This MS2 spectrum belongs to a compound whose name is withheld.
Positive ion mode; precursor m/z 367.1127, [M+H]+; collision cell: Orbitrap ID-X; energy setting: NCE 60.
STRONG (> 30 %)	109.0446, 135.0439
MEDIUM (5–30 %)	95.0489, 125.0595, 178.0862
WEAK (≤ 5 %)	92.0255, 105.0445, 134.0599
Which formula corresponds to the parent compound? C17H19FN2O4S
Annotation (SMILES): COc1cccc(C(=O)NCCS(=O)(=O)NCc2ccc(F)cc2)c1
